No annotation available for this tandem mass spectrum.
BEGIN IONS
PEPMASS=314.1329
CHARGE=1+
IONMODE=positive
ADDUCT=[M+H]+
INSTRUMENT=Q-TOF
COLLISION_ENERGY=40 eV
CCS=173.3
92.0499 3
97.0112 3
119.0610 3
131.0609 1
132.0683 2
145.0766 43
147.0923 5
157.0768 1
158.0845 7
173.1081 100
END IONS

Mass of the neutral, [M+H]+ basis: 314.1329 - 1.0073 = 313.1256 Da
37 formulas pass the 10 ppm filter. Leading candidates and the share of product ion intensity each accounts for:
C14H20FN3O2S -1.3 ppm, 100%
C17H19N3OS +2.4 ppm, 100%
C14H17F2N3O3 +5.8 ppm, 100%
C10H16FN9S +7.3 ppm, 100%
Peak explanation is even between C17H19N3OS and C14H17F2N3O3. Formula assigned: C17H19N3OS (+2.4 ppm, RDBE 10).
Main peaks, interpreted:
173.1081 C11H13N2+, loss of C6H7NOS
158.0845 C10H10N2+, loss of C7H10NOS
147.0923 C9H11N2+, loss of C8H9NOS
145.0766 C9H9N2+, loss of C8H11NOS
Annotated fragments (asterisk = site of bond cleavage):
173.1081 *C(C)c1nc2ccccc2n1CC
147.0923 *c1nc2ccccc2n1CC
145.0766 *c1nc2ccccc2n1CC
Candidate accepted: CCn1c(C(C)NC(=O)Cc2cccs2)nc2ccccc21, C17H19N3OS.
